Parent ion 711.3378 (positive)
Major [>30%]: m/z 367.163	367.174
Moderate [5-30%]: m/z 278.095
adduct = [2M+Na]+
formula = C19H24N2O4
instrument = Bruker timsTOF Pro 2
collision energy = 40 eV
ccs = 240.9
